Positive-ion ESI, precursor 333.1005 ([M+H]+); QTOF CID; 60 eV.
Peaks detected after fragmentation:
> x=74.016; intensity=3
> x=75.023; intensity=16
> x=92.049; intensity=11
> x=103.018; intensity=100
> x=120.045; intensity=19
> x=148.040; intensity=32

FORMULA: C17H17ClN2O3
PRECURSOR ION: C17H18ClN2O3+
RDBE: 10
SMILES: CC(CNC(=O)c1ccc(C(N)=O)cc1)Oc1ccccc1Cl
